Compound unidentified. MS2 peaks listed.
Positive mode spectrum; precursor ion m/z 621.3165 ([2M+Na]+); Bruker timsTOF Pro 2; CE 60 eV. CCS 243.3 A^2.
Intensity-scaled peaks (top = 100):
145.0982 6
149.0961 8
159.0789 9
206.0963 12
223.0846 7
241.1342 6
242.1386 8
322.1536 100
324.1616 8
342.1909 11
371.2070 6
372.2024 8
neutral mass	299.1634
formula	C17H21N3O2
smiles	CC(=O)NC(C)(C)c1noc(-c2ccc3c(c2)CCCC3)n1
name	N-{2-[5-(5,6,7,8-tetrahydronaphthalen-2-yl)-1,2,4-oxadiazol-3-yl]propan-2-yl}acetamide
